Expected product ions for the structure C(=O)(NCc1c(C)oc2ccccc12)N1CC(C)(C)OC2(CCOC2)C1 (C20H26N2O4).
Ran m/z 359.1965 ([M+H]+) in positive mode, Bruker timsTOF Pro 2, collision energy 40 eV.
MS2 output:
intense, over 30%: 83.0494 [C5H7O+],101.0599 [C5H9O2+],145.0653 [C10H9O+],198.1129 [C10H16NO3+],227.1397 [C11H19N2O3+] | moderate, 5 to 30%: 84.0811 [C5H10N+],139.0868 [C7H11N2O+],170.1182 [C9H16NO2+]
Ion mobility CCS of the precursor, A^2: 183.9
